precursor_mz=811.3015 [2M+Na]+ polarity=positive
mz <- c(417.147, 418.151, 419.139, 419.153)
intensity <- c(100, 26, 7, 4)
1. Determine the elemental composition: C19H26N2O5S
2. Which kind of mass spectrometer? Bruker timsTOF Pro 2
3. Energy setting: 60 eV
4. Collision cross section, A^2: 273.7
